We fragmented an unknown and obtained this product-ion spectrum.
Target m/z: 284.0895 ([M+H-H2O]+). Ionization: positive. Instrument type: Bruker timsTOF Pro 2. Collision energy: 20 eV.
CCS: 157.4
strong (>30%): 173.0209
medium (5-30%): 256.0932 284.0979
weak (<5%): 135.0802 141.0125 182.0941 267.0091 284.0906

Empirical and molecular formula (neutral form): C14H14F3NO3. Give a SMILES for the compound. O=C(O)C1CCCN(C(=O)c2ccc(C(F)(F)F)cc2)C1.
